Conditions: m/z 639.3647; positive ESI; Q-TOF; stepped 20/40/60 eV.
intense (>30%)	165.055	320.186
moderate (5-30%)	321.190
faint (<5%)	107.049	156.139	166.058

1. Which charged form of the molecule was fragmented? [2M+H]+
2. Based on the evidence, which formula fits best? C18H25NO4
3. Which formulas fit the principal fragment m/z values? 320.186 C18H26NO4+, 165.055 C9H9O3+, 107.049 C7H7O+
4. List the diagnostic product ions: 107.049 = hydroxybenzyl
5. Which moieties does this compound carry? carboxylic acid, amide, benzene ring
6. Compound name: 2-{4-[(1-cycloheptyl-N-methylformamido)methyl]phenoxy}acetic acid
7. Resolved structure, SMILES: C1CCCCCC1C(=O)N(C)Cc1ccc(OCC(=O)O)cc1
